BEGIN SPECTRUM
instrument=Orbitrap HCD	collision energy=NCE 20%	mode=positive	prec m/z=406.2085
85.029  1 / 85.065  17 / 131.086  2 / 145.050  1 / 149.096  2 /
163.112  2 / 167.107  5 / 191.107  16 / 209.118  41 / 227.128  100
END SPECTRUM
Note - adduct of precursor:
[M+NH4]+
Which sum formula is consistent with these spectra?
C18H28O9
Pathway/superclass/class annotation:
Fatty acids / Fatty acyl glycosides
Which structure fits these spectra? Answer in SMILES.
O=C(O)CC1CCC(=O)C1CC=CCCOC1OC(CO)C(O)C(O)C1O
Natural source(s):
Solanum tuberosum, Origanum vulgare, Origanum dictamnus, among others
